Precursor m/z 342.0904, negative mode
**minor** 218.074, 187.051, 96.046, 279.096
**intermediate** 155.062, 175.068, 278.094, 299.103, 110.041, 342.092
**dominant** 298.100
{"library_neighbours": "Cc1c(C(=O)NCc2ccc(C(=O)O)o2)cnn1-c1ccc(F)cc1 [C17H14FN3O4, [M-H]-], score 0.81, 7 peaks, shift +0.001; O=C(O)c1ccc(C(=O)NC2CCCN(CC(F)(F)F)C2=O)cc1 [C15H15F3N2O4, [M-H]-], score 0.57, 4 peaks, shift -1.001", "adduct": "[M-H]-", "candidate_formulas": "C12H17F4N3O2S (-0.2 ppm), C19H18ClNO3 (+0.5 ppm), C17H14FN3O4 (+2.5 ppm), C17H17N3O3S (-4.0 ppm), C16H22ClNO3S (-9.4 ppm); 81 CHNOPSFCl formulas within 10 ppm", "formula": "C17H14FN3O4", "fragments": "298.100 C16H13FN3O2-, 218.074 C11H9FN3O-, 187.051 C10H7N2O2-, 175.068 C10H8FN2-, 155.062 C10H7N2-", "rdbe": "12", "groups": "carboxylic acid; amide; benzene ring; furan; pyrazole; aryl fluoride", "smiles": "Cc1c(C(=O)NCc2ccc(C(=O)O)o2)cnn1-c1ccccc1F", "name": "5-({[1-(2-fluorophenyl)-5-methyl-1H-pyrazol-4-yl]formamido}methyl)furan-2-carboxylic acid", "instrument": "Bruker timsTOF Pro 2", "collision_energy": "20 eV", "ccs": "180.4"}
